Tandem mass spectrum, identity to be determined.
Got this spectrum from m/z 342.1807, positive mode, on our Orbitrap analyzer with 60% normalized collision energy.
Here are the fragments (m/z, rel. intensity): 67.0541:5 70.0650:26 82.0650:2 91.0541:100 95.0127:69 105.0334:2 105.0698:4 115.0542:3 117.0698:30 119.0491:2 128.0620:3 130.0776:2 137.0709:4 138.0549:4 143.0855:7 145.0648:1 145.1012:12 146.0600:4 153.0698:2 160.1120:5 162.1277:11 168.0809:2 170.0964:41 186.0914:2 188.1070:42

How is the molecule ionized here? [M+H]+. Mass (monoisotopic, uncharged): 341.1739. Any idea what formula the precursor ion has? C19H24N3O3+. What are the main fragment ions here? 188.1070 C12H14NO+; 95.0127 C5H3O2+; 91.0541 C7H7+. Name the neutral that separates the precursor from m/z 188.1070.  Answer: C7H10N2O2. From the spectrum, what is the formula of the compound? C19H23N3O3. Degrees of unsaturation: 10. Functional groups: amide, urea, benzene ring, pyrrolidine, furan. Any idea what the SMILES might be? O=C(NCCNC(=O)N1CCCC1Cc1ccccc1)c1ccco1.
